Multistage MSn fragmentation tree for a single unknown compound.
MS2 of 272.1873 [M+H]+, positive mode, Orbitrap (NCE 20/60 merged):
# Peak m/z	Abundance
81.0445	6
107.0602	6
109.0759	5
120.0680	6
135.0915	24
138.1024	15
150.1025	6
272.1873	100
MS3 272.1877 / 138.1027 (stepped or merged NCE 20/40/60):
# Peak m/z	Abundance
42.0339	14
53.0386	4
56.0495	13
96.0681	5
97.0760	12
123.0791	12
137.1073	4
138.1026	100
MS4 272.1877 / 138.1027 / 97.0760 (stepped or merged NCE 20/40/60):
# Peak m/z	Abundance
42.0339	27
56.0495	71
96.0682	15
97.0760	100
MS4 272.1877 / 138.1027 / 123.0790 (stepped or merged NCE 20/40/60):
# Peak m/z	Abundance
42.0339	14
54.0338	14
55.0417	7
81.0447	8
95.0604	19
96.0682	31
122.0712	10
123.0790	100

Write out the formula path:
C15H22N5+, minus C8H10N2 gives C7H12N3+, minus C2H3N gives C5H9N2+
C15H22N5+, minus C8H10N2 gives C7H12N3+, minus CH3 gives C6H9N3+
Formula	C15H21N5
Smiles	C1CN(c2cc(CC)nc(C)n2)CCC1c1ncc[nH]1
